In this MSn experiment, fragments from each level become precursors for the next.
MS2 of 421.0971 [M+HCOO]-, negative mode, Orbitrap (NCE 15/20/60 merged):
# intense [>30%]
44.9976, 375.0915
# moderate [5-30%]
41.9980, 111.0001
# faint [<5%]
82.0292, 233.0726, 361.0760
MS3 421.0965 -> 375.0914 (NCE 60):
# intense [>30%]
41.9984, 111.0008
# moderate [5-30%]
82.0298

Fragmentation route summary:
C20H19ClFN2O5- -(CH2O2)-> C19H17ClFN2O3-
{"formula": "C19H18ClFN2O3", "smiles": "c1cc(N2CC(CNC(=O)c3cc(Cl)ccc3OC)CC2=O)ccc1F"}
